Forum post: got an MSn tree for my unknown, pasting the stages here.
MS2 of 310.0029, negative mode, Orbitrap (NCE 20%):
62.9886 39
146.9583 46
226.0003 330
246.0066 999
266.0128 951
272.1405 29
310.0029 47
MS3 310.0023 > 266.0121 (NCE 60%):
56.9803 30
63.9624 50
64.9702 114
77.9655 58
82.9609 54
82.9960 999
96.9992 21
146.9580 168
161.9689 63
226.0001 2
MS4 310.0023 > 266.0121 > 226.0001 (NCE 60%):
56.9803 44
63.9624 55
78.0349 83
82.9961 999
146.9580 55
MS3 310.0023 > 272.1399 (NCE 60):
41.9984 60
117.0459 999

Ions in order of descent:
C10H10F2NO4S2- -(CO2)-> C9H10F2NO2S2- -(F2H2)-> C9H8NO2S2-
1. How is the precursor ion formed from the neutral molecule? [M-H]-
2. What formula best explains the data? C10H11F2NO4S2
3. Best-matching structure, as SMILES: O=C(O)C1CN(S(=O)(=O)c2ccsc2)CCC1(F)F
